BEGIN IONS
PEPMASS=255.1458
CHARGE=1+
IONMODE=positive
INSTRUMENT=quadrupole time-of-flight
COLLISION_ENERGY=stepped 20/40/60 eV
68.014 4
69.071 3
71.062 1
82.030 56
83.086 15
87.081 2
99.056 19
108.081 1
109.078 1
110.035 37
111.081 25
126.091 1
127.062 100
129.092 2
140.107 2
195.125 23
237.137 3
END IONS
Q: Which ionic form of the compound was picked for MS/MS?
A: [M+H]+
Q: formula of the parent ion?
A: C11H19N4O3+
Q: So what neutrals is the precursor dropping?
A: H2O (water) to 237.137; C2H4O2 (acetic acid) to 195.125
Q: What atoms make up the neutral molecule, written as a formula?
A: C11H18N4O3
Q: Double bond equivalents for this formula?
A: 5
Q: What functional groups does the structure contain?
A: carboxylic acid, amide
Q: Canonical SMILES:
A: CCC(CC)(CC(=O)O)NC(=O)c1cn(C)nn1
